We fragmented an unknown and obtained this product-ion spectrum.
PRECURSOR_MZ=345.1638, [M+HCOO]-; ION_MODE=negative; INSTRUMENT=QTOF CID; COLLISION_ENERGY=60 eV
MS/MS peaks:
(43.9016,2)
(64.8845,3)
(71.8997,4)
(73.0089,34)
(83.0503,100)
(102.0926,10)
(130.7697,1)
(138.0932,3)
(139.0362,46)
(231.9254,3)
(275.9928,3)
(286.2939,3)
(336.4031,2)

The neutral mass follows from [M+HCOO]- as 345.1638 - 44.9982 = 300.1656 Da.
Taking C15H22F2N2O2 from the 23 candidates at 10 ppm (+2.2 ppm error, RDBE 5).
Product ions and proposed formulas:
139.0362 C8H5F2-, loss of C8H18N2O4
102.0926 C5H12NO-, loss of C11H11F2NO3
83.0503 C5H7O-, loss of C11H16F2N2O3
73.0089 C6H-, loss of C10H22F2N2O4
Bond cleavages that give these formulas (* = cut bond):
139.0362 *C(C)c1ccc(F)c(F)c1
102.0926 *NC(C)C(C)CO
Identity: 1-[2-(3,4-difluorophenyl)propyl]-3-(4-hydroxy-3-methylbutan-2-yl)urea, C15H22F2N2O2, structure CC(CNC(=O)NC(C)C(C)CO)c1ccc(F)c(F)c1.
Because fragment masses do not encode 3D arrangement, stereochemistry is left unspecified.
